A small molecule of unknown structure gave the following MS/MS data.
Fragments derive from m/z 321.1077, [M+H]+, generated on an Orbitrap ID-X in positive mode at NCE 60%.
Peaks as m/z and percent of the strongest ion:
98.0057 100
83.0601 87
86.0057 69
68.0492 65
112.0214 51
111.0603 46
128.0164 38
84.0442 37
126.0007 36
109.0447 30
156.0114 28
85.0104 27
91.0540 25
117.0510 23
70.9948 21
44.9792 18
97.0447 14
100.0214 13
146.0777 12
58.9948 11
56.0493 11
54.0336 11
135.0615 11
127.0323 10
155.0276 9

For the [M+H]+ case the neutral comes to 321.1077 - 1.0073 = 320.1004 Da.
Candidates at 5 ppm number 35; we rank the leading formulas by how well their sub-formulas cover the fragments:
C13H18F2N2O3S -0.6 ppm, 100%
C16H17FN2O2S +3.0 ppm, 94%
C7H19F2N6O2PS +2.6 ppm, 84%
C16H20N2OS2 -4.0 ppm, 80%
In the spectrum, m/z 117.0510 is attributed to C6H7F2+ from C13H18F2N2O3S, which C16H17FN2O2S cannot reproduce.
In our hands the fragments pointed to C13H18F2N2O3S: -0.6 ppm, RDBE 5.
Assigned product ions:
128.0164 C5H6NOS+, loss of C8H13F2NO2
112.0214 C5H6NS+, loss of C8H13F2NO3
111.0603 C7H8F+, loss of C6H11FN2O3S
98.0057 C4H4NS+, loss of C9H15F2NO3
86.0057 C3H4NS+, loss of C10H15F2NO3
84.0442 C4H6NO+, loss of C9H13F2NO2S
68.0492 C4H6N+, loss of C9H13F2NO3S
Each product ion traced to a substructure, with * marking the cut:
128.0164 *c1cnc(COC)s1
98.0057 *Cc1ncc(*)s1
86.0057 *c1cnc(*)s1
We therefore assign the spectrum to C(NC(=O)c1cnc(COC)s1)C1(O)CCC(F)(F)CC1, a compound of formula C13H18F2N2O3S.
